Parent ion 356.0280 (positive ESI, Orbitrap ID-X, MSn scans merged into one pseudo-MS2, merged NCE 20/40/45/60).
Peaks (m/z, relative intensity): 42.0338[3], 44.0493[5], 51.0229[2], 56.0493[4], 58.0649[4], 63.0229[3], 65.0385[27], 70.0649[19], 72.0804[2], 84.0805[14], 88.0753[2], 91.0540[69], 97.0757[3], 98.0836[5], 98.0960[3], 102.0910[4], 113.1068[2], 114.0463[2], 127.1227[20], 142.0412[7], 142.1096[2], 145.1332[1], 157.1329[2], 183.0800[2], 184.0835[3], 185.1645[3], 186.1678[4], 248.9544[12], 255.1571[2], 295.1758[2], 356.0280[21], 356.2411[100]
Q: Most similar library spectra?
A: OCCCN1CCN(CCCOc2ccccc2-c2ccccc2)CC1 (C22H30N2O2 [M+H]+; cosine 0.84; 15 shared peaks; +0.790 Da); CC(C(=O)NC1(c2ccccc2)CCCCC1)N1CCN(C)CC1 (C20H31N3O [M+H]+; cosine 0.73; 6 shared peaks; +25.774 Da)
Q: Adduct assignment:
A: [M+H]+
Q: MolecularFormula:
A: C18H14BrNO2
Q: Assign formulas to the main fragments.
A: 248.9544 C11H6BrO2+; 142.0412 C10H6O+; 91.0540 C7H7+; 65.0385 C5H5+; 56.0493 C3H6N+
Q: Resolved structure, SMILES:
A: c1cccc(CNC(=O)C2=Cc3cc(Br)ccc3OC=C2)c1
Q: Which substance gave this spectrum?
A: N-benzyl-7-bromo-1-benzoxepine-4-carboxamide
